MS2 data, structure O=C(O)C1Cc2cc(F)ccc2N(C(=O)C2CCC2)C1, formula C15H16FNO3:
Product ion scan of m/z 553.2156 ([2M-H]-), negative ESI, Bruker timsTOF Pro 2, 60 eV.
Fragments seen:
232.1145: 999 C14H15FNO-;
214.1032: 77 C14H13FN-;
204.0829: 187 C12H11FNO-;
194.0622: 26 C10H9FNO2-;
150.0718: 129 C9H9FN-;
134.0408: 35 C8H5FN-
CCS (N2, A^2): 229.8
